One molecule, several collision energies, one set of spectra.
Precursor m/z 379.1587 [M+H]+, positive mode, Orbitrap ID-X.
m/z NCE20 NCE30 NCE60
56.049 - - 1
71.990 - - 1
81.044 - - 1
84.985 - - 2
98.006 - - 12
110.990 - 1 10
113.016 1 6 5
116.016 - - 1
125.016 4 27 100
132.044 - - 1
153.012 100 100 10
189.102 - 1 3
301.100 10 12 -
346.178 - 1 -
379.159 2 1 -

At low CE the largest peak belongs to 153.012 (C6H5N2OS+); by high CE, 125.016 (C5H5N2S+) is largest.
formula: C21H22N4OS
smiles: C1CCCc2c1c(C#N)c(NC(=O)CSc1ncccn1)c1c2CCCC1
